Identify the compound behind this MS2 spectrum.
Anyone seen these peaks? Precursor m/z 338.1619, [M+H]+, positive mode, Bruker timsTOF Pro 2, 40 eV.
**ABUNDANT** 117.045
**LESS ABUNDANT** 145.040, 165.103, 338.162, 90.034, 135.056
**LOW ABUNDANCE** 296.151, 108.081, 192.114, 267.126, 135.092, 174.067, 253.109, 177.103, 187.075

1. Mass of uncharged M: 337.1539
2. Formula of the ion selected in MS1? C18H20N5O2+
3. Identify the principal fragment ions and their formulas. 165.103 C9H13N2O+, 145.040 C8H5N2O+, 117.045 C7H5N2+
4. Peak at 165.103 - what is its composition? C9H13N2O+
5. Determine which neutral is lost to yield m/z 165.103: C9H7N3O
6. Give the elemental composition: C18H19N5O2
7. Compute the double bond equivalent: 12
8. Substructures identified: amide, nitrile, pyridine, pyrrolidine
9. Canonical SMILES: Cc1nnc(C23CCCC2CN(C(=O)c2ccc(C#N)c(C)n2)C3)o1
